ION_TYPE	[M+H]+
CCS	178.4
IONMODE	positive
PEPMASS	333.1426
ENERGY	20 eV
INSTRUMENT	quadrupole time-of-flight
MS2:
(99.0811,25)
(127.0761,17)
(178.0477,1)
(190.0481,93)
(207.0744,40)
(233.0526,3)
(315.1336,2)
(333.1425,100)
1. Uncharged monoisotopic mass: 332.1348
2. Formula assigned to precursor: C15H20F3N2O3+
3. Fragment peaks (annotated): 207.0744 C8H10F3N2O+, 190.0481 C8H7F3NO+, 127.0761 C7H11O2+, 99.0811 C6H11O+
4. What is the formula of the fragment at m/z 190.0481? C8H7F3NO+
5. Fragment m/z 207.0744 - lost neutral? C7H10O2
6. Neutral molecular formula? C15H19F3N2O3
7. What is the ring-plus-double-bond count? 6
8. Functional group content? amide, pyridine, trifluoromethyl
9. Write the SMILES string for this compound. C1CCC(C(=O)NCc2ccc(OCC(F)(F)F)nc2)C(C)O1
